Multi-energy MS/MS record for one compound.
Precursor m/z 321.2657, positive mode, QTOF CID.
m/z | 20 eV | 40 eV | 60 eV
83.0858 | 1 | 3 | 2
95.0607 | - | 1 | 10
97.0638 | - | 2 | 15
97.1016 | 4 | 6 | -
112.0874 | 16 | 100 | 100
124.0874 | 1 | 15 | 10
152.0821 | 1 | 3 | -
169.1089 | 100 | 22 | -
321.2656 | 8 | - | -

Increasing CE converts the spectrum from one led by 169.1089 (C7H13N4O+) to one led by 112.0874 (C5H10N3+).
adduct	[M+H]+
fragments	169.1089 C7H13N4O+; 124.0874 C6H10N3+; 112.0874 C5H10N3+; 97.0638 C6H9O+; 95.0607 C5H7N2+
formula	C18H32N4O
smiles	Cc1cc(NC(=O)CNC(C)(C)CC2CCCCCC2)n(C)n1
